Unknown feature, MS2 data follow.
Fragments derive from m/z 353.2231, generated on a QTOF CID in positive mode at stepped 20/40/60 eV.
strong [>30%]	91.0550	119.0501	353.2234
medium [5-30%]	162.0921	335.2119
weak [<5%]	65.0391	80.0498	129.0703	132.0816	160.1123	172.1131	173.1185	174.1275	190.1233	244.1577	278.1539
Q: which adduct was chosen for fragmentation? [M+H]+
State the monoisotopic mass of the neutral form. 352.2151
Which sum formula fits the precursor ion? C22H29N2O2+
Which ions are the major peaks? 335.2119 C22H27N2O+; 162.0921 C10H12NO+; 119.0501 C8H7O+; 91.0550 C7H7+
Can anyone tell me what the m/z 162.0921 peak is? C10H12NO+
Losses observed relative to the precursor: H2O (water) to 335.2119
Which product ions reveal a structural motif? 91.0550 = benzyl/tropylium
Formula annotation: C22H28N2O2
How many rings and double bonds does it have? 10
What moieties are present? amide; alcohol; tertiary amine; benzene ring; piperidine
In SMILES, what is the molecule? CN(C)C(=O)c1cccc(CN2CCCC(CO)(c3ccccc3)C2)c1
What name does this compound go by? 3-{[3-(hydroxymethyl)-3-phenylpiperidin-1-yl]methyl}-N,N-dimethylbenzamide
